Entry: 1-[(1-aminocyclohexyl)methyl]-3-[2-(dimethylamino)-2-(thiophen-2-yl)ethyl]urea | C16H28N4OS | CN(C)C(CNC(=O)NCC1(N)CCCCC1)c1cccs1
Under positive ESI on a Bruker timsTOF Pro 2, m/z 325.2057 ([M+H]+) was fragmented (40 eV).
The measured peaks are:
# over 30%
126.038	152.017
# 5 to 30%
93.059	95.087	97.012	99.027	112.113	134.007	169.044
# up to 5%
129.139	263.122
CCS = 181.9
